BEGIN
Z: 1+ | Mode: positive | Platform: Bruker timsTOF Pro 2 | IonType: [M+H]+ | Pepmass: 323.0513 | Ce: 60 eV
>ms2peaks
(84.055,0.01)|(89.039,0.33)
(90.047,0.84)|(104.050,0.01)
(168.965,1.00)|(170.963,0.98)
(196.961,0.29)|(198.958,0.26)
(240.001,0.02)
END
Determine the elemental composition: C13H15BrN4O
Structure, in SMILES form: Cc1ccc(Br)cc1C(=O)NCCn1cnnc1C
